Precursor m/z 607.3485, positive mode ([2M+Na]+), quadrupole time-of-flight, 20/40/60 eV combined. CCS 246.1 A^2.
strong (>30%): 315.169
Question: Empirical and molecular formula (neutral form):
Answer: C16H24N2O3
Question: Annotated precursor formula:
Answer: C32H48N4NaO6+
Question: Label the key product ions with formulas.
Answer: 315.169 C16H24N2NaO3+
